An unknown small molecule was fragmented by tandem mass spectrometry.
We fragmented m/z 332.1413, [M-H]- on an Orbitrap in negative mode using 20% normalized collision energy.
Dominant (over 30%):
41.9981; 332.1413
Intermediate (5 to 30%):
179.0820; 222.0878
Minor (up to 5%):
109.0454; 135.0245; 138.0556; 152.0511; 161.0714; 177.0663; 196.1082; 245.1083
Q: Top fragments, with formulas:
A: 222.0878 C10H12N3O3-; 179.0820 C9H11N2O2-; 41.9981 CNO-
Q: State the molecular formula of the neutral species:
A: C17H20FN3O3
Q: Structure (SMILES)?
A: Cc1noc(C2CC(O)C(CNC(=O)Cc3ccc(F)cc3)C2)n1
